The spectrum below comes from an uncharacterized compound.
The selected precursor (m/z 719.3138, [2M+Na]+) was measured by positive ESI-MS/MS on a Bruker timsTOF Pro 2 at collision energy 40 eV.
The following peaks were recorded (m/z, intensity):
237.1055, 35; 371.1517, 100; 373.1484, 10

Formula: C17H24N4O2S
Smiles: CC(C)c1nc(C2CCCN2CC(=O)N(C)Cc2ccsc2)no1
